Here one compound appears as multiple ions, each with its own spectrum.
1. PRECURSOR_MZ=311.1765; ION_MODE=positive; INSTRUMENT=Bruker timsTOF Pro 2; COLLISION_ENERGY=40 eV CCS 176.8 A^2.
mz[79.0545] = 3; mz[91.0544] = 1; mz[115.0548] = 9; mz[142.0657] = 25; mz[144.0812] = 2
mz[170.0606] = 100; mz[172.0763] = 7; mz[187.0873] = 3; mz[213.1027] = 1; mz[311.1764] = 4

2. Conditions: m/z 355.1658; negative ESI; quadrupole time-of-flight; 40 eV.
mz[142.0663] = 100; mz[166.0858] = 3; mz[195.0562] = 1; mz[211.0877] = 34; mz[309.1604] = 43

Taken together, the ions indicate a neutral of 310.1692 from 311.1765 as [M+H]+, 310.1676 from 355.1658 as [M+HCOO]-.
{"formula": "C19H22N2O2", "fragments": "from the [M+H]+ precursor, 172.0763 C11H10NO+; 170.0606 C11H8NO+; 142.0657 C10H8N+", "smiles": "c1nc2ccccc2c(C)c1C(=O)NC1CC2CC(CO)CC21"}
